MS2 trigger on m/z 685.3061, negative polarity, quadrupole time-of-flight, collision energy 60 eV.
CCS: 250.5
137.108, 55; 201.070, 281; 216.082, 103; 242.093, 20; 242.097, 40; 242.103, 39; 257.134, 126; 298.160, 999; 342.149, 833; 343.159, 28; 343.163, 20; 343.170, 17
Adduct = [2M-H]-
Neutral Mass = 343.1566
Formula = C15H25N3O4S
Precursor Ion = C30H49N6O8S2-
Fragments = 342.149 C15H24N3O4S-, 201.070 C8H13N2O2S-, 137.108 C8H13N2-
Smiles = CCCCn1cc(S(=O)(=O)N2CCCC(CC(=O)O)C2)c(C)n1
